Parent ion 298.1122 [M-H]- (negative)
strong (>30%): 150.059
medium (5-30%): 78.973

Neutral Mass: 299.1191
Candidate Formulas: C14H21NO4S (+1.2 ppm), C18H13N5 (+8.0 ppm), C11H23Cl2N3O2 (+9.2 ppm); 29 CHNOPSFCl formulas within 10 ppm
Formula: C14H21NO4S
Smiles: Cc1cc(CNS(=O)(=O)CC(C)(C)C)ccc1C(=O)O
Instrument: Bruker timsTOF Pro 2
Collision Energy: 40 eV
Ccs: 173.1
